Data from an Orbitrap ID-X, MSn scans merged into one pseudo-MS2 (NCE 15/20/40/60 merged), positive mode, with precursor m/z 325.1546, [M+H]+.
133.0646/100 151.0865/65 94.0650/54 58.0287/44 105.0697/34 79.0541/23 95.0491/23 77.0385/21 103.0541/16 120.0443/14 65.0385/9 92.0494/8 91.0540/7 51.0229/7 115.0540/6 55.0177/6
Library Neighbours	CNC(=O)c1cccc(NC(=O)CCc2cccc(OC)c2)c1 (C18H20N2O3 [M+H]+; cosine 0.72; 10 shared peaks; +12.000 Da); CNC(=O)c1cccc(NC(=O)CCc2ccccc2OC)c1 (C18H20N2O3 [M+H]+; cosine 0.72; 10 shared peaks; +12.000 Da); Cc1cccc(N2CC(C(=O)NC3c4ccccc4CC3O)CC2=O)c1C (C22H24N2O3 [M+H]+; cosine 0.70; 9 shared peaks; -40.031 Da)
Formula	C19H20N2O3
Fragments	151.0865 C8H11N2O+, 133.0646 C9H9O+, 105.0697 C8H9+, 94.0650 C6H8N+, 58.0287 C2H4NO+
Rdbe	11
Groups	amide; benzene ring
Smiles	C(=O)(NC)c1cccc(NC(=O)CC2OCCc3ccccc32)c1
